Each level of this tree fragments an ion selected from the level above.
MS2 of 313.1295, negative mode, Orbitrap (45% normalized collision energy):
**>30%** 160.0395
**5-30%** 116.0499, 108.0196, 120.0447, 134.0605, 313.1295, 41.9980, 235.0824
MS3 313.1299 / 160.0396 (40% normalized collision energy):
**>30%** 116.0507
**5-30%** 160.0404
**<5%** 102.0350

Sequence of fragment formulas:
C16H17N4O3-, minus C7H11N3O gives C9H6NO2-
Adduct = [M-H]-
Formula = C16H18N4O3
Smiles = O=C(CNC(=O)c1ccccc1)Nc1cnn(C2CCOC2)c1
